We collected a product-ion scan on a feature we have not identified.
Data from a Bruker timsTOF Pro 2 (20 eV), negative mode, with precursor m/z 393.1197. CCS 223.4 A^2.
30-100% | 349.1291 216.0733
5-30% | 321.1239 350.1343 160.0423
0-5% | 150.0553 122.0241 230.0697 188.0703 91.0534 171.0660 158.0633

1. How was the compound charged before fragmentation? [M-H]-
2. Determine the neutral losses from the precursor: CO2 (carbon dioxide) to 349.1291
3. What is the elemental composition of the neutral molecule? C20H18N4O5
4. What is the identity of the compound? 2-{[1-(2,3-dihydro-1,4-benzodioxin-6-yl)-5-methyl-1H-1,2,3-triazol-4-yl]formamido}-2-phenylacetic acid
5. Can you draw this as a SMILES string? Cc1c(C(=O)NC(C(=O)O)c2ccccc2)nnn1-c1ccc2c(c1)OCCO2
